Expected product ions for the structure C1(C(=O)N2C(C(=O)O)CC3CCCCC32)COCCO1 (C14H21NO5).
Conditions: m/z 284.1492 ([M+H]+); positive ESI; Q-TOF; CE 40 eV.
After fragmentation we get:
m/z = 124.113; ab = 1.00
m/z = 87.045; ab = 0.64
m/z = 170.118; ab = 0.21
m/z = 81.070; ab = 0.13
m/z = 107.086; ab = 0.12
m/z = 79.055; ab = 0.11
m/z = 74.024; ab = 0.11
